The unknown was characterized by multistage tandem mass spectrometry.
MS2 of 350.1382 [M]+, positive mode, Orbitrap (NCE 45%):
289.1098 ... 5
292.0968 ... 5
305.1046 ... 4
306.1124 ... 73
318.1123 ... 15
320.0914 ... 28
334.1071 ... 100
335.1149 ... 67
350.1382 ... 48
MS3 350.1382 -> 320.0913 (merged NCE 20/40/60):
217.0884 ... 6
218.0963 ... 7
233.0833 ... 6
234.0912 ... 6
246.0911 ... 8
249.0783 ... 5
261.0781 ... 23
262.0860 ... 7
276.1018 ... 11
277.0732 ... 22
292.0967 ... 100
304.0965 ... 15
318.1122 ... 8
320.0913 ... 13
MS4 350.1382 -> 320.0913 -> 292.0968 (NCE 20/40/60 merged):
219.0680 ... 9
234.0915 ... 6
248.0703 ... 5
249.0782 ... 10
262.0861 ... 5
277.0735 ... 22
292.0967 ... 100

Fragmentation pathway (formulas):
C21H20NO4+ -(C2H6)-> C19H14NO4+ -(CO)-> C18H14NO3+
Formula:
C21H20NO4+
Identify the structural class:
Protoberberine alkaloids and derivatives
Structure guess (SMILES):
COc1ccc2c(C)c3[n+](cc2c1OC)CCc1cc2c(cc1-3)OCO2
Name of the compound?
13-Methylberberine
Which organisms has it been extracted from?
Corydalis solida
